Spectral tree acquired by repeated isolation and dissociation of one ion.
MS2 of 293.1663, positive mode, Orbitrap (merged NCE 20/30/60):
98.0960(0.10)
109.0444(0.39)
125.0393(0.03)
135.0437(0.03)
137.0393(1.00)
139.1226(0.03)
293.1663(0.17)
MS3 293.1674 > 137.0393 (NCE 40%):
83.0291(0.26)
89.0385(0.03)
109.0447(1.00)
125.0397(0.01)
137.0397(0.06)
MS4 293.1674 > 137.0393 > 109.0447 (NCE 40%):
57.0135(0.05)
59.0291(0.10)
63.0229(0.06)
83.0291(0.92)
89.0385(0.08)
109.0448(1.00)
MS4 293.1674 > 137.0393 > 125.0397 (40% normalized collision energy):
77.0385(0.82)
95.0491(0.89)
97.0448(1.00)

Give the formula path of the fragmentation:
C16H22FN2O2+ -(C8H16N2O)-> C8H6FO+ -(CO)-> C7H6F+
C16H22FN2O2+ -(C8H16N2O)-> C8H6FO+ -(C)-> C7H6FO+
1. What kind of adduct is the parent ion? [M+H]+
2. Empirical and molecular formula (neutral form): C16H21FN2O2
3. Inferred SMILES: CC(=O)NCC1CCN(C(=O)c2ccc(F)cc2C)CC1
